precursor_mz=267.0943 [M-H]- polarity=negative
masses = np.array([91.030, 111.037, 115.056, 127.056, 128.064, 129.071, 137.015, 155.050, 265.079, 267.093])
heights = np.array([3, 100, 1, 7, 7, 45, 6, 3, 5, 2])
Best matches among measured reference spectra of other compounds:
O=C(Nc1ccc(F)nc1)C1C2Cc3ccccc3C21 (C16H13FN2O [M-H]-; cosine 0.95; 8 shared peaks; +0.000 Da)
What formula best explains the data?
C16H13FN2O
Give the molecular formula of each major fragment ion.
137.015 C6H2FN2O-; 129.071 C10H9-; 128.064 C10H8-; 127.056 C10H7-; 111.037 C5H4FN2-
Can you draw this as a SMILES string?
O=C(Nc1cncc(F)c1)C1C2Cc3ccccc3C21
Which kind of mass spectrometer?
Bruker timsTOF Pro 2
Energy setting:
40 eV
CCS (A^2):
165.4
